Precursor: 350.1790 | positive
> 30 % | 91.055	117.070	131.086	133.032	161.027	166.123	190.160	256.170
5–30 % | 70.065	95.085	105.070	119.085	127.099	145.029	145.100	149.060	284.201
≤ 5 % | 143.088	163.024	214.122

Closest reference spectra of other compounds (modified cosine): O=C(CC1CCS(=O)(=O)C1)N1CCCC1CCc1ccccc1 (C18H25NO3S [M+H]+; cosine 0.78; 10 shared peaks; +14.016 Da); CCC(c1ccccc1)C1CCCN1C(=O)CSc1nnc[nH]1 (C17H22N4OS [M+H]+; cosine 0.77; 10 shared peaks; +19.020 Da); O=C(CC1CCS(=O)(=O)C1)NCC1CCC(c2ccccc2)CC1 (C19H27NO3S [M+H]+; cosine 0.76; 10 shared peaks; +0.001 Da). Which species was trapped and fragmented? [M+H]+. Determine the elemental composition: C19H27NO3S. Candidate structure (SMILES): CCC(c1ccccc1)C1CCCN1C(=O)CC1CCS(=O)(=O)C1. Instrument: Bruker timsTOF Pro 2. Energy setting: 40 eV. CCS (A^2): 179.1.
